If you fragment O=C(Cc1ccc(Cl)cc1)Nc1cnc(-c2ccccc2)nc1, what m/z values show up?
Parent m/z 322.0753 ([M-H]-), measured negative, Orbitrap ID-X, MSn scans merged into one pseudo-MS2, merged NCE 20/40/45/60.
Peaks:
125.0158 64 C7H6Cl-
143.0615 25
150.9954 21 C8H4ClO-
170.0722 71 C10H8N3-
196.0513 4 C11H6N3O-
322.0744 100 C18H13ClN3O-
